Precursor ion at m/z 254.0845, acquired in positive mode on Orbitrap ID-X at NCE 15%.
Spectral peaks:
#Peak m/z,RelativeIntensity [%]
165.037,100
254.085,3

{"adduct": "[M+H]+", "formula": "C12H15NO3S", "fragments": "165.037 C9H9OS+", "smiles": "CC(NC(=O)c1csc2c1CCCC2)C(=O)O"}
